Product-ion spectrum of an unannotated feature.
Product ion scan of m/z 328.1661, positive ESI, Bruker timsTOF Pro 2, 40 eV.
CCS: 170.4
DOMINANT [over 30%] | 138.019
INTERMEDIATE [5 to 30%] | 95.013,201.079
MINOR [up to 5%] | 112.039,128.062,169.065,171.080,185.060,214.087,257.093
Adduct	[M+H]+
Precursor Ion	C18H22N3O3+
Fragments	201.079 C12H11NO2+, 138.019 C6H4NO3+, 95.013 C5H3O2+
Formula	C18H21N3O3
Rdbe	10
Smiles	NC(=O)c1ccc(C(=O)NCc2ccc(CN3CCCC3)cc2)o1
Name	N2-({4-[(pyrrolidin-1-yl)methyl]phenyl}methyl)furan-2,5-dicarboxamide
